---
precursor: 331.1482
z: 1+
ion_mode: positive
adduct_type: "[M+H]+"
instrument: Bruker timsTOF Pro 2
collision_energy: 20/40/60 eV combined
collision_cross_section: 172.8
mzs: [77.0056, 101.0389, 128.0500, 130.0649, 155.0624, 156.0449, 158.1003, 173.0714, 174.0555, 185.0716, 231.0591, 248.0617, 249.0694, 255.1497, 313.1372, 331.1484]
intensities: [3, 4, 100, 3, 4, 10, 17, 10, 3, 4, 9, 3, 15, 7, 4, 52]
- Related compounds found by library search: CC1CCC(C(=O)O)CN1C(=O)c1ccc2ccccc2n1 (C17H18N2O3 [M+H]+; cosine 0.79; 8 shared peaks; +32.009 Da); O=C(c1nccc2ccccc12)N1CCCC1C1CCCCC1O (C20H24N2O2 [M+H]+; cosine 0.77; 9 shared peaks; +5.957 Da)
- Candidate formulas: C11H22N8S2 (+0.1 ppm), C12H21F3N2O5 (+2.0 ppm), C18H22N2O2S (+2.2 ppm), C15H20F2N2O4 (+5.5 ppm), C15H23F5S (-9.5 ppm); 59 CHNOPSFCl formulas within 10 ppm
- What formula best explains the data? C18H22N2O2S
- Compound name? 2,2-diethyl-4-(quinoline-2-carbonyl)-1lambda4-thiomorpholin-1-one
- Connectivity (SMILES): CCC1(CC)CN(C(=O)c2ccc3ccccc3n2)CCS1=O
